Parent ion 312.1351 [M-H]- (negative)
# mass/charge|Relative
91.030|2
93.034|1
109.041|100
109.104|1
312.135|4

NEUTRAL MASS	313.1426
CANDIDATE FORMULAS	C17H19N3O3 (-0.8 ppm), C17H22ClF2N (+4.8 ppm), C10H24N3O6P (+6.7 ppm), C15H18F3N3O (+7.0 ppm), C11H21F2N3O5 (-8.1 ppm); 35 CHNOPSFCl formulas within 10 ppm
FORMULA	C17H19N3O3
FRAGMENTS	109.041 C5H5N2O-
GROUPS	amide, lactam, benzene ring
SMILES	O=C(NC1CC(=O)N(CCOc2ccccc2)C1)c1ccc[nH]1
INSTRUMENT	Bruker timsTOF Pro 2
COLLISION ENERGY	20 eV
CCS	175.7
